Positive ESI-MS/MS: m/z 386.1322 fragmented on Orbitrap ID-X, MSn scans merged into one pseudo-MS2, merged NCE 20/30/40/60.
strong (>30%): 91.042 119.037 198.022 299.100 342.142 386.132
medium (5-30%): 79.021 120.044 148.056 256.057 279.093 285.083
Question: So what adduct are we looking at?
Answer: [M+H]+
Question: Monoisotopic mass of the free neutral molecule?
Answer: 385.1238
Question: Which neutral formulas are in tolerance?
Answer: C23H19N3OS (+0.1 ppm), C18H22F2NO4P (-1.4 ppm), C20H17F2N3O3 (+2.9 ppm), C11H23N5O8S (-4.7 ppm); 64 CHNOPSFCl formulas within 5 ppm
Question: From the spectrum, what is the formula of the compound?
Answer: C20H17F2N3O3
Question: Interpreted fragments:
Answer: 342.142 C19H18F2N3O+; 299.100 C17H13F2N2O+; 285.083 C16H11F2N2O+; 279.093 C17H12FN2O+; 198.022 C11H3FN2O+
Question: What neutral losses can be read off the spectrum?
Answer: CO2 (carbon dioxide) to 342.142
Question: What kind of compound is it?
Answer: Organoheterocyclic compounds > Quinolines and derivatives > Phenylquinolines
Question: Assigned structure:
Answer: O=C(O)c1cn(-c2ccc(F)cc2)c2cc(N3CCNCC3)c(F)cc2c1=O
Question: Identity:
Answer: Sarafloxacin
